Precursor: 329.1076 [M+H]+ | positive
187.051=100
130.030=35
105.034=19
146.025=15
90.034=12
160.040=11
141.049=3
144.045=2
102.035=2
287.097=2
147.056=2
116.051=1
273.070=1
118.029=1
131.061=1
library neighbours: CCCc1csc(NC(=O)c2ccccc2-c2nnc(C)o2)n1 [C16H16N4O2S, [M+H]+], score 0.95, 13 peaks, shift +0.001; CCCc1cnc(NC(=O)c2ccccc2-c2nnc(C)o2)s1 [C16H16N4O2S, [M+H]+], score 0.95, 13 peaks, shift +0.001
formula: C16H16N4O2S
fragments: 187.051 C10H7N2O2+, 130.030 C8H4NO+, 105.034 C7H5O+, 90.034 C6H4N+
name: N-(4-ethyl-5-methyl-1,3-thiazol-2-yl)-2-(5-methyl-1,3,4-oxadiazol-2-yl)benzamide
smiles: CCc1nc(NC(=O)c2ccccc2-c2nnc(C)o2)sc1C
instrument: Bruker timsTOF Pro 2
collision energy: 40 eV
ccs: 174.5
